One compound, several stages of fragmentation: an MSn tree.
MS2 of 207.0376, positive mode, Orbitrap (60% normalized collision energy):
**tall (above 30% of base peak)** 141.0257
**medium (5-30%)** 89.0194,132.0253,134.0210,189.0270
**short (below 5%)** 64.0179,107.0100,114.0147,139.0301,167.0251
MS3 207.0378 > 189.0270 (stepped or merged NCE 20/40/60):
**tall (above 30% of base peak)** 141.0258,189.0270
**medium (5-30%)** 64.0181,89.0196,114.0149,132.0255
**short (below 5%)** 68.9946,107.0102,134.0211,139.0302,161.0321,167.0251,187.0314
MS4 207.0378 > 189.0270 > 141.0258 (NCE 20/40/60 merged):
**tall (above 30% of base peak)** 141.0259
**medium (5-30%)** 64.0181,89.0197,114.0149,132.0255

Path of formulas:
C7H6F3N2O2+ -(H2O)-> C7H4F3N2O+ -(CHFO)-> C6H3F2N2+
Adduct	[M+H]+
Formula	C7H5F3N2O2
Smiles	Nc1nccc(C(F)(F)F)c1C(=O)O
Name	2-AMINO-4-(TRIFLUOROMETHYL)NICOTINIC ACID
